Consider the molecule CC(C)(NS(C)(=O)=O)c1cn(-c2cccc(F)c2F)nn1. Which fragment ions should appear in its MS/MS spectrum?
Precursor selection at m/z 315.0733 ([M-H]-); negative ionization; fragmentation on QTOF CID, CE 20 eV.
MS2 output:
93.996 = 0.22 = CH4NO2S-
152.031 = 1.00
180.038 = 0.07 = C8H4F2N3-
192.064 = 0.09
269.070 = 0.31 = C11H11F2N4S-
